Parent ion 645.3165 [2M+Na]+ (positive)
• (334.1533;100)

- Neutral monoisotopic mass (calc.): 311.1634
- Assigned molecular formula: C18H21N3O2
- Instrument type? Bruker timsTOF Pro 2
- Energy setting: 20 eV
- Collision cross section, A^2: 250.1
